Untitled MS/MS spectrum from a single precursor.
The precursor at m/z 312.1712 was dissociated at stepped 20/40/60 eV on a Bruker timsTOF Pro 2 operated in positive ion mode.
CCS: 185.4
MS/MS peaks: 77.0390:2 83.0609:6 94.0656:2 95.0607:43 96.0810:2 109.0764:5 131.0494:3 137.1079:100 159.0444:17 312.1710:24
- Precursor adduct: [M+H]+
- Molecular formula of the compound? C18H21N3O2
- functional_groups: amide; benzene ring; furan; pyrazole
- In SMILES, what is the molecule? c12cccc(C)c1occ2C(=O)NC(c1cnn(C)c1)C(C)C
